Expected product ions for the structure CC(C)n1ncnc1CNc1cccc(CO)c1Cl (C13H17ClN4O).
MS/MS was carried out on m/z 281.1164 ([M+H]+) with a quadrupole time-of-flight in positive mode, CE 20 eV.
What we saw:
221.060 -> 100 C10H10ClN4+; 281.117 -> 58 C13H18ClN4O+; 170.038 -> 47 C8H9ClNO+; 112.088 -> 40 C5H10N3+; 239.071 -> 26 C10H12ClN4O+; 124.088 -> 22 C6H10N3+; 70.041 -> 16 C2H4N3+; 263.106 -> 12 C13H16ClN4+; 185.083 -> 12 C10H9N4+; 140.027 -> 10 C7H7ClN+; 209.060 -> 6 C9H10ClN4+; 82.041 -> 6 C3H4N3+
